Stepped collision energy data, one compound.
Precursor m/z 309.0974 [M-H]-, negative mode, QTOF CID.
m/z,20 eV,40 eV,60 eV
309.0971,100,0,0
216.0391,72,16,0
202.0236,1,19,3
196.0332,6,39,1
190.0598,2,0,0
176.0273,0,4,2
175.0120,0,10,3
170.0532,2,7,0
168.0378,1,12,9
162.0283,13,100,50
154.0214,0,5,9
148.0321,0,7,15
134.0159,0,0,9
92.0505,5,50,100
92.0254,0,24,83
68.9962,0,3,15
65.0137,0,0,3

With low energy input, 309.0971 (C14H12F3N4O-) is the prominent product ion; with high energy input, 92.0505 (C6H6N-) is.
Question: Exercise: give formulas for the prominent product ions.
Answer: 216.0391 C8H5F3N3O-; 202.0236 C7H3F3N3O-; 196.0332 C8H4F2N3O-; 168.0378 C7H4F2N3-; 162.0283 C5H3F3N3-; 148.0321 C7H3FN3-; 92.0505 C6H6N-; 92.0254 C4H2N3-
Question: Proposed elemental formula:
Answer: C14H13F3N4O
Question: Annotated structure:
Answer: CC(Nc1nccc(C(F)(F)F)n1)C(=O)Nc1ccccc1
